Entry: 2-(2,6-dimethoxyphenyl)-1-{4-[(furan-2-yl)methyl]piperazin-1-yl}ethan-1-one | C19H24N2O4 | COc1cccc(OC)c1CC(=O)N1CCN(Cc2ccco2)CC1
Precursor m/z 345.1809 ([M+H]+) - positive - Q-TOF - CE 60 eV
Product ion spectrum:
strong (>30%): 81.034 91.054
medium (5-30%): 77.039 93.070 151.076
weak (<5%): 65.038 85.076 103.054 106.041 110.084 121.066 123.081
CCS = 179.9
